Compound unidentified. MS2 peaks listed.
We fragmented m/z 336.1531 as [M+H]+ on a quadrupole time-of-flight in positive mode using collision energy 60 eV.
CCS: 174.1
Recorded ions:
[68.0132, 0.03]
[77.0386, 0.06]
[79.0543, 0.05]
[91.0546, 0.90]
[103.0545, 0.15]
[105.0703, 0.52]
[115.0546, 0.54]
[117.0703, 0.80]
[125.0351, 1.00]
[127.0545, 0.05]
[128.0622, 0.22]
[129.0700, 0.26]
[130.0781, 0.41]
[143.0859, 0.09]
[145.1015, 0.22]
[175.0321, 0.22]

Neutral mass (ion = [M+H]+): 336.1531 - 1.0073 = 335.1458 Da.
Formula: C17H19F2N3O2, +3.8 ppm, RDBE 9 (one of 43 candidates at 10 ppm).
Fragments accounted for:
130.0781 C5H9FN3+, loss of C12H11FO2
129.0700 C10H9+, loss of C7H11F2N3O2
125.0351 C5H5N2O2+, loss of C12H15F2N
117.0703 C9H9+, loss of C8H11F2N3O2
115.0546 C9H7+, loss of C8H13F2N3O2
105.0703 C8H9+, loss of C9H11F2N3O2
91.0546 C7H7+, loss of C10H13F2N3O2; benzyl/tropylium
Our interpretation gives 5-(difluoromethoxy)-1-methyl-N-[(1,2,3,4-tetrahydronaphthalen-1-yl)methyl]-1H-pyrazole-3-carboxamide (C17H19F2N3O2): Cn1nc(C(=O)NCC2CCCc3ccccc32)cc1OC(F)F
Note: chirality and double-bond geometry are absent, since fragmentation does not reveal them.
